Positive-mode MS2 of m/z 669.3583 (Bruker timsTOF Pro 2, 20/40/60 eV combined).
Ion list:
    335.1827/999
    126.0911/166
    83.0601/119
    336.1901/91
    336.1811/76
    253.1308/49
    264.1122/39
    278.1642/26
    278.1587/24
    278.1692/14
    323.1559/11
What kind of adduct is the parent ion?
[2M+H]+
Mass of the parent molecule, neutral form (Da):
334.1753
PRECURSOR_FORMULA:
C30H45N12O6+
Major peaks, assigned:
335.1827 C15H23N6O3+; 253.1308 C11H17N4O3+; 126.0911 C7H12NO+; 83.0601 C4H7N2+
State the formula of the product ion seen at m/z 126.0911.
C7H12NO+
Suggest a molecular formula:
C15H22N6O3
RDB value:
8
Which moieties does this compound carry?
amide; tertiary amine; morpholine; imidazole
Enter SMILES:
CCN1CCOC(CNC(=O)c2nonc2C)C1c1cncn1C
